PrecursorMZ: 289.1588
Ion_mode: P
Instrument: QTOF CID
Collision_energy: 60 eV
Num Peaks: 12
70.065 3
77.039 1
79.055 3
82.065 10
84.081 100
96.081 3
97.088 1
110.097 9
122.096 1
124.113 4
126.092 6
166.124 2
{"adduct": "[M+H]+", "formula": "C13H24N2O3S", "groups": "amide; sulfone; tertiary amine; pyrrolidine", "smiles": "CC(C(=O)N1CCCC1C1CCCN1C)S(C)(=O)=O", "name": "2-methanesulfonyl-1-{1'-methyl-[2,2'-bipyrrolidin]-1-yl}propan-1-one"}
